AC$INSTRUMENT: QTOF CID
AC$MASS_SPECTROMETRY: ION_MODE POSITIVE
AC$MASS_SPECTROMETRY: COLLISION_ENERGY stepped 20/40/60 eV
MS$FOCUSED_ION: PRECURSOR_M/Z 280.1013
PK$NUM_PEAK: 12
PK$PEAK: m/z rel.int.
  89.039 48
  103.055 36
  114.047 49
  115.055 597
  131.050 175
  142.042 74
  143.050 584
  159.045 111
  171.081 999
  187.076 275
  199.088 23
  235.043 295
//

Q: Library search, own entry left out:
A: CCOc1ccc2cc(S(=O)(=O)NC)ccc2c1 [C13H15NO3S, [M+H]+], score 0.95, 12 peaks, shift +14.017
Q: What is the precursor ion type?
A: [M+H]+
Q: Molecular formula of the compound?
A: C14H17NO3S
Q: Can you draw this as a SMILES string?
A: CCOc1ccc2cc(S(=O)(=O)N(C)C)ccc2c1
Q: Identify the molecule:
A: 6-ethoxy-N,N-dimethylnaphthalene-2-sulfonamide
